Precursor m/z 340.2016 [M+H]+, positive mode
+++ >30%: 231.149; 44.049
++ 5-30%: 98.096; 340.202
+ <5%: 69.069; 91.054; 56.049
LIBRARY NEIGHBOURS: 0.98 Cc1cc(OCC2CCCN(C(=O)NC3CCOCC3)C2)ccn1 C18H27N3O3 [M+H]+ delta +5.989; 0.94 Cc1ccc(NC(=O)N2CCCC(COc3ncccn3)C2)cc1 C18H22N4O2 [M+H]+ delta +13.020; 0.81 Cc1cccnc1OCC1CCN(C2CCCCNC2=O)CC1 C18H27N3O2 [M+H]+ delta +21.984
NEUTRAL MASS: 339.1947
FORMULA: C20H25N3O2
SMILES: Cc1cccc(OCC2CCCN(C(=O)NCc3ccccc3)C2)n1
INSTRUMENT: Orbitrap ID-X
COLLISION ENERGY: merged NCE 15/20/60
